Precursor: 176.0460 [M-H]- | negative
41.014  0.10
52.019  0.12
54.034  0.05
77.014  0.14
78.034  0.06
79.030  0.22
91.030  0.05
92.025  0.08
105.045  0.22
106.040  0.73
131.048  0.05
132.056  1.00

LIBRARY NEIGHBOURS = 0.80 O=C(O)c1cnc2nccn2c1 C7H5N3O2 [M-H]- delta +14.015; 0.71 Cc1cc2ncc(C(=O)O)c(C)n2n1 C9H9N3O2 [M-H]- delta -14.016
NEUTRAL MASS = 177.0538
FORMULA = C8H7N3O2
GROUPS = carboxylic acid; imidazole; pyrimidine
SMILES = Cc1nc2ncccn2c1C(=O)O
INSTRUMENT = Orbitrap ID-X
COLLISION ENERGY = 60% (normalized)
